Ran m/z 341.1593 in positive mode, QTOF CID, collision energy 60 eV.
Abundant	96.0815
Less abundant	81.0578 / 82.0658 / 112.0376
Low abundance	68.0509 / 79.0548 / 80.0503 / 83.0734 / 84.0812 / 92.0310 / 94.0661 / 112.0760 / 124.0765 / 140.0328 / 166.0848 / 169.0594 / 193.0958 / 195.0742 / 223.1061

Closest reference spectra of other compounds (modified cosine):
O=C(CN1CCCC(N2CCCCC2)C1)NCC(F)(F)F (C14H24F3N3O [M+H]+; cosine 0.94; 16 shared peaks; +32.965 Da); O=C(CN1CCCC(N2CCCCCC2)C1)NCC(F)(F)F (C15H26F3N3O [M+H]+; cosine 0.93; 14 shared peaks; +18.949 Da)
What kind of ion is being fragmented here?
[M+H]+
What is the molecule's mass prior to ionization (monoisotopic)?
340.1511
Which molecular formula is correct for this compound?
C16H19F3N4O
Fragmentation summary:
112.0376 C3H5F3N+, 96.0815 C6H10N+, 84.0812 C5H10N+, 83.0734 C5H9N+, 82.0658 C5H8N+
Output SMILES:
O=C(CN1CCCC1Cn1cnc2ccccc21)NCC(F)(F)F
